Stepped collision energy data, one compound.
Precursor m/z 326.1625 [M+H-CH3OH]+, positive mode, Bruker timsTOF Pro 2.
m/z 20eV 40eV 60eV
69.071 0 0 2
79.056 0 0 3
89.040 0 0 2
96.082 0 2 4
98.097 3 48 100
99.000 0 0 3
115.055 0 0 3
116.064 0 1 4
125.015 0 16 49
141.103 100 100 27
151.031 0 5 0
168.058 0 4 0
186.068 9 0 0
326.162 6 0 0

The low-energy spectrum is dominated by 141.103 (C7H13N2O+), the high-energy spectrum by 98.097 (C6H12N+).
Fragments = 141.103 C7H13N2O+, 125.015 C8HN2+, 98.097 C6H12N+
Formula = C18H23N5O3
Smiles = CN1C(=O)CCC(CNC(=O)c2conc2C2CC2)C1c1cnn(C)c1
